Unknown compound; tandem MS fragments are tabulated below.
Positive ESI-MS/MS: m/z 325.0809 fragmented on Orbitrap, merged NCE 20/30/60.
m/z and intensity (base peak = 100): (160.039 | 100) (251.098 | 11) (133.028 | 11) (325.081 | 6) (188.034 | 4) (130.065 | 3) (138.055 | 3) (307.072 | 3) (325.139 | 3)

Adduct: [M+H]+
Formula: C17H12N2O5
Smiles: O=C(CN1C(=O)c2ccccc2C1=O)Nc1ccc2c(c1)OCO2
